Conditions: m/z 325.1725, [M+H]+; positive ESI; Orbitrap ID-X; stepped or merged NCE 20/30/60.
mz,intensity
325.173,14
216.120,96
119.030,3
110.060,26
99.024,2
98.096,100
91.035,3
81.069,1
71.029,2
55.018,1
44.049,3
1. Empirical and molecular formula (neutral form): C17H22F2N2O2
2. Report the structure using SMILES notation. Cc1cnccc1OCC1CCN(C(=O)C2CC(F)(F)C2)CC1
